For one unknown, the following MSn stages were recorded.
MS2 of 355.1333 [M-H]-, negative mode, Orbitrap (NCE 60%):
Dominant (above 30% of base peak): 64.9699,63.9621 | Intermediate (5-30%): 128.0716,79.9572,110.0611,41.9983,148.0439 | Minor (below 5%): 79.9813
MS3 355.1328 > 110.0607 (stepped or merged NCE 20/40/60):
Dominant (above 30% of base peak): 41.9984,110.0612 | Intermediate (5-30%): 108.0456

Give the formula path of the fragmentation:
C16H23N2O5S- -(C10H15NO4S)-> C6H8NO-
Provide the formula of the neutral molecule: C16H24N2O5S. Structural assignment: COCCN(Cc1ccccc1)S(=O)(=O)N1CCC(C(=O)O)CC1.
